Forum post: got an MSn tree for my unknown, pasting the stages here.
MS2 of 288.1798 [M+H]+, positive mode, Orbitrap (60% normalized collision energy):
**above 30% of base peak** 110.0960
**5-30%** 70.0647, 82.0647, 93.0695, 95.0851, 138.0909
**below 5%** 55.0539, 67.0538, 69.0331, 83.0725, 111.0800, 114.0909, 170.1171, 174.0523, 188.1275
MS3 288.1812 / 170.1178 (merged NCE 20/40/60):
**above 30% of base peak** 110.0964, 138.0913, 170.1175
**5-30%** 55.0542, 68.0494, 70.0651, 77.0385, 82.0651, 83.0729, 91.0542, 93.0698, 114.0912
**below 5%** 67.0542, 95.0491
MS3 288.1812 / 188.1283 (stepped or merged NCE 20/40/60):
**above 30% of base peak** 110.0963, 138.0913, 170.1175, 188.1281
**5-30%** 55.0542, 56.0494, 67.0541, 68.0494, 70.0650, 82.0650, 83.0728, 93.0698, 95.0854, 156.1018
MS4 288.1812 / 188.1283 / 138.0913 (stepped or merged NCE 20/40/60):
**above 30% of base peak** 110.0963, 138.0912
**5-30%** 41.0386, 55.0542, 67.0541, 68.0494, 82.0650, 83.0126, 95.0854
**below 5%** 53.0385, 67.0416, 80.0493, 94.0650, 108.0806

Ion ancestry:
C14H26NO5+, minus C5H10O3 gives C9H16NO2+
C14H26NO5+, minus C5H8O2 gives C9H18NO3+, minus CH6O2 gives C8H12NO+
1. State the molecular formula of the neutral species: C14H25NO5
2. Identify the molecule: N-Boc-dolaproine-methyl
3. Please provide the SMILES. COC(=O)C(C)C(O)C1CCCN1C(=O)OC(C)(C)C
